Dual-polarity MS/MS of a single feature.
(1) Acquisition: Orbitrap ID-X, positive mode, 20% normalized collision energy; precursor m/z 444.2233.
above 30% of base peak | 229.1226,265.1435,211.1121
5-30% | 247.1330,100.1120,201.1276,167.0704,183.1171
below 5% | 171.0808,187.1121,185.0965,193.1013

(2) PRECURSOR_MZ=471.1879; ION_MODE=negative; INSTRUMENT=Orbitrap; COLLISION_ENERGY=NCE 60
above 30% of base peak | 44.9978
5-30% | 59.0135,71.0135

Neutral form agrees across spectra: 426.1895 from 444.2233 as [M+NH4]+; 426.1897 from 471.1879 as [M+HCOO]-.
Molecular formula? C21H30O9. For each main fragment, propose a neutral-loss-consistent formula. from the [M+NH4]+ precursor, 265.1435 C15H21O4+, 247.1330 C15H19O3+, 229.1226 C15H17O2+, 211.1121 C15H15O+, 201.1276 C14H17O+. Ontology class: Lipids and lipid-like molecules > Prenol lipids > Terpene lactones. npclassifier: Terpenoids > Sesquiterpenoids > Guaiane sesquiterpenoids. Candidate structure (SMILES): C=C1C(=O)OC2C1CCC(C)(O)C1CC(OC3OC(CO)C(O)C(O)C3O)C(=C)C21. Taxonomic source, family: Asteraceae.
